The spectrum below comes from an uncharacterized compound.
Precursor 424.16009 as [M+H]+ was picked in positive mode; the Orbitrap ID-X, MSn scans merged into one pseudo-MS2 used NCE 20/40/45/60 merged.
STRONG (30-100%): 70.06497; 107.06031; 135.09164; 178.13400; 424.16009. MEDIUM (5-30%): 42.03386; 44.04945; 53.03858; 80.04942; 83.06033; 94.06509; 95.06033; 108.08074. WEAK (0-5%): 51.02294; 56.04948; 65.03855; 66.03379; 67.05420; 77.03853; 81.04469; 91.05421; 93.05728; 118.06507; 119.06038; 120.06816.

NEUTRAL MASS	423.1529
FORMULA	C22H22FN5OS
RDBE	14
SMILES	Cc1[nH]ncc1C1CCN(Cc2nc3cc(-c4ccc(F)cc4)sc3c(=O)[nH]2)CC1
